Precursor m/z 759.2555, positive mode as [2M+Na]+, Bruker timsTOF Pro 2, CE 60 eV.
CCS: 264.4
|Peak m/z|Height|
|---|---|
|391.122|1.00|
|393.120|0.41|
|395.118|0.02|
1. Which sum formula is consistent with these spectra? C18H25ClN2O2S
